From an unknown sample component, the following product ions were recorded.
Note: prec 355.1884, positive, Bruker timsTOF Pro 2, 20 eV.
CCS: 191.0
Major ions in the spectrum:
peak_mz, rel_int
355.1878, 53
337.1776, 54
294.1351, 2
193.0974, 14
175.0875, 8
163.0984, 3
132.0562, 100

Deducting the [M+H]+ adduct from the precursor gives 355.1884 - 1.0073 = 354.1811 Da.
Entry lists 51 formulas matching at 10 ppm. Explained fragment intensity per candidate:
C15H23FN6O3 -1.3 ppm, 100%
C18H22N6O2 +2.0 ppm, 100%
C17H26N2O6 +5.8 ppm, 100%
Tied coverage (C18H22N6O2 / C17H26N2O6). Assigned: C18H22N6O2 | +2.0 ppm | RDBE 11
Top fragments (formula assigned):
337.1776 C18H21N6O+, loss of water (H2O)
193.0974 C10H13N2O2+, loss of C8H10N4
175.0875 C10H11N2O+, loss of C8H12N4O
163.0984 C8H11N4+, loss of C10H12N2O2
132.0562 C7H6N3+, loss of C11H17N3O2
Annotation: C1(C)OC(C)Cc2c1nn(C)c2C(=O)N(C)Cc1nnc2ccccn12, C18H22N6O2
